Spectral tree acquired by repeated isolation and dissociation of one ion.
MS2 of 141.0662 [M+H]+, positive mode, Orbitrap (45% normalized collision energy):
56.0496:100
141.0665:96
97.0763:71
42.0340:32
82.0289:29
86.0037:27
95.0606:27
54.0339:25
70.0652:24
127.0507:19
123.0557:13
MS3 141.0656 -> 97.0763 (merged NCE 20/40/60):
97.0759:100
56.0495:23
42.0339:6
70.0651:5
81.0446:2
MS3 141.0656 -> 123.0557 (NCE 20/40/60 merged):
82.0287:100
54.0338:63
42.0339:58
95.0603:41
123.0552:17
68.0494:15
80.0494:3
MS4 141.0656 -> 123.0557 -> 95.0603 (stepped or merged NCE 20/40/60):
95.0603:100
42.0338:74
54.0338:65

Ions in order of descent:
C6H9N2O2+ -(CO2)-> C5H9N2+
C6H9N2O2+ -(H2O)-> C6H7N2O+ -(CO)-> C5H7N2+
formula	C6H8N2O2
smiles	Cc1ncn(C)c1C(=O)O
name	1,4-Dimethyl-1H-imidazole-5-carboxylic acid
